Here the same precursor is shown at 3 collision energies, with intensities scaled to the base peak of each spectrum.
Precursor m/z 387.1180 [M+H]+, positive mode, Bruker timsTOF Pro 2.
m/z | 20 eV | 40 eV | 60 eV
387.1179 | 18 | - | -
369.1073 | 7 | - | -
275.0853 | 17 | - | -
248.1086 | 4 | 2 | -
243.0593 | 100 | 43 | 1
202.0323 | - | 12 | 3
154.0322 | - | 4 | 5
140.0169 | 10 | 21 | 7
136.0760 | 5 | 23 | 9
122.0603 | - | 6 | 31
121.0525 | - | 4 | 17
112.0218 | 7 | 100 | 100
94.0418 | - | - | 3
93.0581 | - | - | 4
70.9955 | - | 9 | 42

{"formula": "C20H19FN2O3S", "smiles": "COc1ccc(COc2cccc(F)c2)cc1NC(=O)Cc1csc(C)n1"}
